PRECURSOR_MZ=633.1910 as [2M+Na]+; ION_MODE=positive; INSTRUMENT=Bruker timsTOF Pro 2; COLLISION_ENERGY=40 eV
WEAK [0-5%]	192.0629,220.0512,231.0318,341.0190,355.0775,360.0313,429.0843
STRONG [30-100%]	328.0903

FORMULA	C14H15N3O5
FRAGMENTS	328.0903 C14H15N3NaO5+
RDBE	9
GROUPS	carboxylic acid, amide, pyrrolidine, furan
SMILES	O=C(O)C1CCCN1C(=O)CCc1nc(-c2ccoc2)no1
